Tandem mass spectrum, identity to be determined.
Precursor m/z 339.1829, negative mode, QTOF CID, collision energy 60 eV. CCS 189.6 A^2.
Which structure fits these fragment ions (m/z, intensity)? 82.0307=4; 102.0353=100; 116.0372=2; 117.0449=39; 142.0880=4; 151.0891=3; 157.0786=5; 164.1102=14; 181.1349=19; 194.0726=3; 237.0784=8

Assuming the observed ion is [M-H]-, M is 339.1829 + 1.0073 = 340.1902 Da.
Even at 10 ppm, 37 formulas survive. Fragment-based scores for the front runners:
C19H24N4O2 +0.7 ppm, 100%
C17H29N2O3P -4.1 ppm, 100%
C18H29ClN2O2 -4.6 ppm, 97%
C12H21FN10O +5.3 ppm, 98%
Fragment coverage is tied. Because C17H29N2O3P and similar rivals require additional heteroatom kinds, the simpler C19H24N4O2 is chosen (+0.7 ppm; RDBE 10).
Formulas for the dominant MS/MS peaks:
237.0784 C13H9N4O-, loss of C6H14O
181.1349 C10H17N2O-, loss of C9H6N2O
164.1102 C10H14NO-, loss of C9H9N3O
117.0449 C7H5N2-, loss of C12H18N2O2
102.0353 C7H4N-, loss of C12H19N3O2
Observed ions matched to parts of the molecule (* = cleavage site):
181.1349 *NC1(C(=O)NCC=C)CCCCC1
164.1102 *C1(C(=O)NCC=C)CCCCC1
117.0449 *Nc1ccc(C#N)cc1
102.0353 *c1ccc(C#N)cc1
Verdict: C=CCNC(=O)C1(NC(=O)CNc2ccc(C#N)cc2)CCCCC1 (formula C19H24N4O2).
